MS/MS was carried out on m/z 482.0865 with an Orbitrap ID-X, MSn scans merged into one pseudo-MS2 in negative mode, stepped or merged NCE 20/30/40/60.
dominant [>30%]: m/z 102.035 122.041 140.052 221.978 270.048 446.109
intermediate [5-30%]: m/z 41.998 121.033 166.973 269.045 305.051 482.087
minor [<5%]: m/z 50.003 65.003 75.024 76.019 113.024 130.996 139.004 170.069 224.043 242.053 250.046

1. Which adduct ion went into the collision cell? [M+Cl]-
2. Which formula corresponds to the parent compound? C22H23ClFN3O2S
3. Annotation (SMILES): CC(C)(C)c1nc(-c2cccc(Cl)c2)c(CNC(=O)Nc2ccc(CO)c(F)c2)s1
